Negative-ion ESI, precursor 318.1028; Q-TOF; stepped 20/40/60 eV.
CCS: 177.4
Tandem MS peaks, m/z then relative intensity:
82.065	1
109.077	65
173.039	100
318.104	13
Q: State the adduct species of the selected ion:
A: [M-H]-
Q: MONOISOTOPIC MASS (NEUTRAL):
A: 319.1103
Q: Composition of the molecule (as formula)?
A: C14H17N5O2S
Q: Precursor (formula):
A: C14H16N5O2S-
Q: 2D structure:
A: c1(C)nc2cc(NS(=O)(=O)c3cnn(C(C)C)c3)ccc2[nH]1
Q: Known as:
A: N-(2-methyl-1H-1,3-benzodiazol-5-yl)-1-(propan-2-yl)-1H-pyrazole-4-sulfonamide
